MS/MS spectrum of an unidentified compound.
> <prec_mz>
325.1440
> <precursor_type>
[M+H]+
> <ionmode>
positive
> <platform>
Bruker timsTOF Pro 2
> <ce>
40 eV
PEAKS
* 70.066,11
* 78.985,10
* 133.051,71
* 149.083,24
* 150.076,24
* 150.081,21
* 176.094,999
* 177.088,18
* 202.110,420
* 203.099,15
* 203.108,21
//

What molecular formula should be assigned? C13H20N6O2S
Translate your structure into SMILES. Cn1ncc2c(N3CCN(CCS(C)(=O)=O)CC3)ncnc21
Compound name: 1-(2-methanesulfonylethyl)-4-{1-methyl-1H-pyrazolo[3,4-d]pyrimidin-4-yl}piperazine
